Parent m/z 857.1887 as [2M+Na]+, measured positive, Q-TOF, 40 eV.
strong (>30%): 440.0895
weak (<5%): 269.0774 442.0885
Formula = C19H19N3O6S
